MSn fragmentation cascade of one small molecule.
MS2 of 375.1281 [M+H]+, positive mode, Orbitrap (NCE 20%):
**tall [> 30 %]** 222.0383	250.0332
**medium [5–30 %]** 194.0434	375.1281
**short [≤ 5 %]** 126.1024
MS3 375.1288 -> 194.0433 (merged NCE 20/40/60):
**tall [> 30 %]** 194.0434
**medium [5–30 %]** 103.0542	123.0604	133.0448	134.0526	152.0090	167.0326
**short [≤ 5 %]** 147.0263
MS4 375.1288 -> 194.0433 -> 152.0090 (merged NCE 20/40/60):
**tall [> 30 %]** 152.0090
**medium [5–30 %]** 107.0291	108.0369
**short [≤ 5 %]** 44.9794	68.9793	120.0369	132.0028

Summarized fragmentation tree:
C18H20FN4O2S+ -(C8H11N3O2)-> C10H9FNS+ -(C2H4N)-> C8H5FS+
Q: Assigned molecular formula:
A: C18H19FN4O2S
Q: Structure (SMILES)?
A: C(C)c1nn(C)cc1NC(=O)Cn1c(-c2ccc(F)cc2)c(C)sc1=O
